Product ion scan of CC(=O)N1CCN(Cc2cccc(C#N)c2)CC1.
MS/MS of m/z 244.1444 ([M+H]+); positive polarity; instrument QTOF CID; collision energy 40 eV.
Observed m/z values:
{85.0767 = 14 (C4H9N2+); 89.0394 = 16 (C7H5+); 112.0760 = 5 (C6H10NO+); 116.0501 = 100 (C8H6N+); 159.0918 = 2 (C10H11N2+); 202.1344 = 3 (C12H16N3+)}
